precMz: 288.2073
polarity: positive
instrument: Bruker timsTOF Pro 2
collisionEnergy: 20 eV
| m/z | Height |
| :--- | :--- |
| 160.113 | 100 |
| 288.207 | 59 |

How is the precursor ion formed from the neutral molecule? [M+H]+
Suggest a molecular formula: C17H25N3O
Which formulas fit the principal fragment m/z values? 160.113 C11H14N+
Which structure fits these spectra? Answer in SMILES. CC1(C)CNC(=O)C1NCC1CCCN1c1ccccc1
